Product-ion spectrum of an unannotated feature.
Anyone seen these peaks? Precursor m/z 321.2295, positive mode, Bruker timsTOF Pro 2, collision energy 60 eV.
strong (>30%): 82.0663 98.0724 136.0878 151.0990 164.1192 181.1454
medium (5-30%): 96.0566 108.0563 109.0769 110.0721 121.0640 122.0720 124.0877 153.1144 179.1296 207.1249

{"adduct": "[M+H]+", "formula": "C17H28N4O2", "name": "4-(4-ethyl-4H-1,2,4-triazol-3-yl)-1-(2-ethyloxane-3-carbonyl)piperidine", "smiles": "CCC1OCCCC1C(=O)N1CCC(c2nncn2CC)CC1"}
